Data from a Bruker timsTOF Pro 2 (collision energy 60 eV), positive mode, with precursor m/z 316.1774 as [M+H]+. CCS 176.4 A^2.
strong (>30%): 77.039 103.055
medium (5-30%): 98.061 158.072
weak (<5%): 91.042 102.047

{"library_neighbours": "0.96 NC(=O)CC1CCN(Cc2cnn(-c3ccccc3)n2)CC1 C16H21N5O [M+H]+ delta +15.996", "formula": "C16H21N5O2", "precursor_ion": "C16H22N5O2+", "smiles": "COCC1(C(N)=O)CCCN1Cc1cnn(-c2ccccc2)n1", "name": "2-(methoxymethyl)-1-[(2-phenyl-2H-1,2,3-triazol-4-yl)methyl]pyrrolidine-2-carboxamide"}
